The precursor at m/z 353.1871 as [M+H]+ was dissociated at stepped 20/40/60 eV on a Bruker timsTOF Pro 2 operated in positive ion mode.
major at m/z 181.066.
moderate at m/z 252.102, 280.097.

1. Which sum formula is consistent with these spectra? C21H24N2O3
2. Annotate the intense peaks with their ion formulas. 280.097 C17H14NO3+; 252.102 C16H14NO2+; 181.066 C13H9O+
3. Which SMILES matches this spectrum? c1ccc2c(c1)Oc1ccccc1C2C(=O)NC(C)C(=O)NC(C)(C)C
4. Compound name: N-tert-butyl-2-[(9H-xanthen-9-yl)formamido]propanamide
